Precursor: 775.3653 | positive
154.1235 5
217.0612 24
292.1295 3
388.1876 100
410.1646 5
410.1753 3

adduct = [2M+H]+
neutral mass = 387.1794
formula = C20H25N3O5
rdbe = 10
smiles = c1cc(OCc2noc(C)n2)cc(C(=O)N2CC(C)OC3(CCOCC3)C2)c1
instrument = Bruker timsTOF Pro 2
collision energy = stepped 20/40/60 eV
ccs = 274.5
